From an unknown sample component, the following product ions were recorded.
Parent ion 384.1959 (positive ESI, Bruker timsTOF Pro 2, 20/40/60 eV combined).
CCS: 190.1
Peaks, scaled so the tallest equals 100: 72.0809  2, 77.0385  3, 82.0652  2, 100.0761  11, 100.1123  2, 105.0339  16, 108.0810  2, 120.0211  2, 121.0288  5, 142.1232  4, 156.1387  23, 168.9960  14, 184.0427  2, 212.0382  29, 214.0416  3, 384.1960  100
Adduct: [M+H]+
Precursor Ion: C18H30N3O4S+
Fragments: 212.0382 C9H10NO3S+; 156.1387 C9H18NO+; 105.0339 C7H5O+
Diagnostic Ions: 105.0339 = benzoyl; 100.0761 = methylene-morpholinium; 77.0385 = phenyl
Formula: C18H29N3O4S
Rdbe: 6
Groups: amide, tertiary amine, sulfonamide, benzene ring, morpholine
Smiles: CC(C)CN1CCOC(CNC(=O)c2cccc(S(=O)(=O)N(C)C)c2)C1
